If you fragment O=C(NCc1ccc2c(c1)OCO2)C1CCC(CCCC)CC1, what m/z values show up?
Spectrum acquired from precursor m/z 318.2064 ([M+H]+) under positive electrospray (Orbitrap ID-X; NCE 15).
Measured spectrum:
135.044 (100), 318.207 (21), 139.148 (16), 168.175 (12), 167.143 (12), 83.085 (5), 196.170 (4), 132.081 (2)
